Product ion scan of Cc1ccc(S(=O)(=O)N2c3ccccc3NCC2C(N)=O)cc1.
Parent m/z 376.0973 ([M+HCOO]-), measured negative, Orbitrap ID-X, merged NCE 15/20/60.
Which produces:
330.091 7 C16H16N3O3S-
155.016 100 C7H7O2S-
91.055 6 C7H7-
63.962 12 O2S-
44.998 27
